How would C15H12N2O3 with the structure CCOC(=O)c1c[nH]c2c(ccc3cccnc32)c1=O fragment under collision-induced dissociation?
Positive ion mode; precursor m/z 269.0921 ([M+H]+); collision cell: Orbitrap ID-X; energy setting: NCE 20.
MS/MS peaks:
strong (>30%): 223.051 [C13H7N2O2+] 241.061 [C13H9N2O3+]
medium (5-30%): 269.093 [C15H13N2O3+]
